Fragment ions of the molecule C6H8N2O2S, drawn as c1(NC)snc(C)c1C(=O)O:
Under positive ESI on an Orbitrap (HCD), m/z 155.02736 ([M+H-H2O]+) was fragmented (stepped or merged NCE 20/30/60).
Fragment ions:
strong (>30%): 42.03365 44.97915 114.00051 [C4H4NOS+] 155.02725 [C6H7N2OS+]
medium (5-30%): 74.00551 82.02845 86.00554 [C3H4NS+] 128.01624 [C5H6NOS+]
